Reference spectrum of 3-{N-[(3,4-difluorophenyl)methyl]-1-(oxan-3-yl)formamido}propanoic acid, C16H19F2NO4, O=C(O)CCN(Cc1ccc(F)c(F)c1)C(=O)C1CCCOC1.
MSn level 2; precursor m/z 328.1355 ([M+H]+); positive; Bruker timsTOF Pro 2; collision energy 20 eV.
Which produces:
85.0651 249
113.0600 275
127.0356 492
156.0621 190
184.0974 149
198.0723 69
200.0916 24
216.0837 999
310.1248 151
328.1358 577
Collision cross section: 170.0
